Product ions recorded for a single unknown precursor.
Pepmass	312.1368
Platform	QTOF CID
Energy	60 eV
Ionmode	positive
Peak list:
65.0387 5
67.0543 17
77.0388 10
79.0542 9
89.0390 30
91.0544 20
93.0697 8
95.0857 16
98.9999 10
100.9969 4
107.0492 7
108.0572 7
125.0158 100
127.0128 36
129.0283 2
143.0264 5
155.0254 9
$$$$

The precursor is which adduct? [M+H]+
Neutral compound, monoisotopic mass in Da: 311.1288
State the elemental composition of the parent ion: C16H23ClNO3+
Note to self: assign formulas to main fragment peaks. 125.0158 C7H6Cl+; 95.0857 C7H11+; 91.0544 C7H7+; 89.0390 C7H5+; 67.0543 C5H7+
What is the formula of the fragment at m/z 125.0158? C7H6Cl+
What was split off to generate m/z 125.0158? C9H17NO3
What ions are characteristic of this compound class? 125.0158 = chlorobenzyl; 77.0388 = phenyl
Which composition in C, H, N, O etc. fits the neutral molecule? C16H22ClNO3
Ring/double-bond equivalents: 6
Which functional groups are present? amide, alcohol, benzene ring, aryl chloride
SMILES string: Cc1c(Cl)cccc1OCC(=O)NC1CCC(CO)CC1
